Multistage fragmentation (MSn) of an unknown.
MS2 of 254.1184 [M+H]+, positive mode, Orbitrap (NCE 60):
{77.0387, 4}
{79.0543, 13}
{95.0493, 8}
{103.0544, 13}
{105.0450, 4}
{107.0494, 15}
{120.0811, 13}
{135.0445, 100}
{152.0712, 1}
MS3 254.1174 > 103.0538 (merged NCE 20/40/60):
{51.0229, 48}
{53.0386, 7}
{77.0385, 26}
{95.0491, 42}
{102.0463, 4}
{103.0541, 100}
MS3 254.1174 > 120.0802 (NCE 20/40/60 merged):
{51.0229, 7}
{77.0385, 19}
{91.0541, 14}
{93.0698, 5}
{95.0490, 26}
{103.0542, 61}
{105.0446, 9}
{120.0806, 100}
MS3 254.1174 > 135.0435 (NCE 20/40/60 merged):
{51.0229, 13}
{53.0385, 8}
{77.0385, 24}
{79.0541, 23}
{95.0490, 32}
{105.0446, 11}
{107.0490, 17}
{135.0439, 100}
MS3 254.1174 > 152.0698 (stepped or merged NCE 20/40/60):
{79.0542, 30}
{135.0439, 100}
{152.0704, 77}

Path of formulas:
C16H16NO2+ -(C8H9NO2)-> C8H7+
C16H16NO2+ -(C8H6O2)-> C8H10N+
C16H16NO2+ -(C8H9N)-> C8H7O2+
C16H16NO2+ -(C8H6)-> C8H10NO2+
What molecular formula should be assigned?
C16H15NO2
What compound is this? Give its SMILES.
Cc1ccc(C2=NC(c3ccccc3)CO2)c(O)c1
